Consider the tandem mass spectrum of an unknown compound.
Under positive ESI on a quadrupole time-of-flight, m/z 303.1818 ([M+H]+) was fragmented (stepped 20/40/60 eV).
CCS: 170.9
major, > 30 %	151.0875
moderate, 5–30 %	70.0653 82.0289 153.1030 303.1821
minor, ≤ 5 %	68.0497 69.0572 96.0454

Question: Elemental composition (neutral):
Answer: C16H22N4O2
Question: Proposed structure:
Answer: C1CN(Cc2cocn2)CC1Oc1ccnc(CN(C)C)c1
Question: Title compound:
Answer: dimethyl({[4-({1-[(1,3-oxazol-4-yl)methyl]pyrrolidin-3-yl}oxy)pyridin-2-yl]methyl})amine
